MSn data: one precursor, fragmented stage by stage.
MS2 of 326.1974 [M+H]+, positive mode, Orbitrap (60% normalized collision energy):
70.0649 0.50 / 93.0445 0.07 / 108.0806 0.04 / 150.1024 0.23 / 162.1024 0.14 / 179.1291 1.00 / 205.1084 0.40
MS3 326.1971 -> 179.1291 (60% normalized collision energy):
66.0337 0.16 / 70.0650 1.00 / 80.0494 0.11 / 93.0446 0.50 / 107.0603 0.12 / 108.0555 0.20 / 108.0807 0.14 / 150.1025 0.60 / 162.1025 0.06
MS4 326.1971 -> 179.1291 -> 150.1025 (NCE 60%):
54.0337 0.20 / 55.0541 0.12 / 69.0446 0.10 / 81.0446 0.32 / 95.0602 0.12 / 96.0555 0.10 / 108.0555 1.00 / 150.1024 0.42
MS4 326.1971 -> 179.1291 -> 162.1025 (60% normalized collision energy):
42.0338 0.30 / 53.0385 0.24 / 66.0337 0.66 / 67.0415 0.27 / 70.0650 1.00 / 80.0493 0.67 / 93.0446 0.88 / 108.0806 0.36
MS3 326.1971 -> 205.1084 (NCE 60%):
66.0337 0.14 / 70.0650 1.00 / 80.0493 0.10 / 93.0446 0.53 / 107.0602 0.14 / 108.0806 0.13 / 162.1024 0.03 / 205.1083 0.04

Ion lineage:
C18H24N5O+ -(C9H9NO)-> C9H15N4+ -(CH3N)-> C8H12N3+
C18H24N5O+ -(C9H9NO)-> C9H15N4+ -(H3N)-> C9H12N3+
C18H24N5O+ -(C8H11N)-> C10H13N4O+
1. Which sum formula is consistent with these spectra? C18H23N5O
2. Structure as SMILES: Cc1ccc(NC(=O)NCc2nccc(N3CCCC3)n2)c(C)c1
